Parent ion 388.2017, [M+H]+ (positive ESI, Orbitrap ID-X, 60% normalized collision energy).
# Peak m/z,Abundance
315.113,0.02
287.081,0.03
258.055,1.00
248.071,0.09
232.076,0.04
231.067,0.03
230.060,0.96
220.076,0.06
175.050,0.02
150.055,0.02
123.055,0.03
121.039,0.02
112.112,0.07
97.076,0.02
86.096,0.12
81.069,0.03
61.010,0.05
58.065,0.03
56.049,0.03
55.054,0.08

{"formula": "C24H25N3O2"}
